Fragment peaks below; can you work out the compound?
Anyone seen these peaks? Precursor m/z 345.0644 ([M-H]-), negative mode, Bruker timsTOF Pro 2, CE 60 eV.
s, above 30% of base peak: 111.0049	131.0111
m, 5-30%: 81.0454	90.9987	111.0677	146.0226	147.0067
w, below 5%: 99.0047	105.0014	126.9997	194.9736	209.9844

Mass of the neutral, [M-H]- basis: 345.0644 + 1.0073 = 346.0717 Da
115 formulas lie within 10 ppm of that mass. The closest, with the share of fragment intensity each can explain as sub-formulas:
C9H19ClN4O6S +0.8 ppm, 100%
C13H13F3N4O2S +1.6 ppm, 100%
C10H14F4N4O3S -1.7 ppm, 100%
C12H12F2N4O6 -2.4 ppm, 100%
C10H15ClN8O2S -3.0 ppm, 100%
Product-ion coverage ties C13H13F3N4O2S with C12H12F2N4O6; formula assigned as C13H13F3N4O2S (+1.6 ppm, RDBE 8).
Identify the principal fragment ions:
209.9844 C6H3F3NO2S-, loss of C7H9N3
131.0111 C6H2F3-, loss of C7H10N4O2S
111.0677 C4H7N4-, loss of C9H5F3O2S
111.0049 C6HF2-, loss of C7H11FN4O2S
90.9987 C6F-, loss of C7H12F2N4O2S
81.0454 C4H5N2-, loss of C9H7F3N2O2S
Matched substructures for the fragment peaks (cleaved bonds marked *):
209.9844 *NS(=O)(=O)c1cc(F)c(F)c(F)c1
131.0111 *c1cc(F)c(F)c(F)c1
111.0677 *NCc1nnc(C)n1*
Result: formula C13H13F3N4O2S, SMILES n1nc(CNS(=O)(=O)c2cc(F)c(F)c(F)c2)n(C2CC2)c1C
